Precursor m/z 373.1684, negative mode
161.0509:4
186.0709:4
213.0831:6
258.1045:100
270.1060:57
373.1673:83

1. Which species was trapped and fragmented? [M-H]-
2. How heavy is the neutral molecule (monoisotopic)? 374.1754
3. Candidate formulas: C10H25F2N8O3P (+0.4 ppm), C19H23FN4O3 (+0.7 ppm), C16H28Cl2N6 (+1.1 ppm), C13H24FN8O2P (+3.4 ppm), C16H33ClFO4P (-8.6 ppm); 79 CHNOPSFCl formulas within 10 ppm
4. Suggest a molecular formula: C19H23FN4O3
5. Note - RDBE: 10
6. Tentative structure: COC(C)C(=O)NCC1CC(=O)N(C)C1c1cnn(-c2ccc(F)cc2)c1
7. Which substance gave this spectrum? N-{[(2R,3S)-2-[1-(4-fluorophenyl)-1H-pyrazol-4-yl]-1-methyl-5-oxopyrrolidin-3-yl]methyl}-2-methoxypropanamide
8. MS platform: Bruker timsTOF Pro 2
9. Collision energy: 20 eV
10. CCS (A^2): 191.1
